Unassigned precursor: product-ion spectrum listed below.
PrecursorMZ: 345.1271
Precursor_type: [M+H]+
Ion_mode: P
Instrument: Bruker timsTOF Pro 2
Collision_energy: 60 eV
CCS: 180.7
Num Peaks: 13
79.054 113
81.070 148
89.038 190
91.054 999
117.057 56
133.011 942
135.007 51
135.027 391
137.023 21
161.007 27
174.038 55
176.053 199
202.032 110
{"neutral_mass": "344.1195", "precursor_ion": "C18H21N2O3S+", "formula": "C18H20N2O3S", "smiles": "Cc1nc(-c2ccccc2)c(C(=O)NC2CCC(C(=O)O)CC2)s1", "name": "4-(2-methyl-4-phenyl-1,3-thiazole-5-amido)cyclohexane-1-carboxylic acid"}
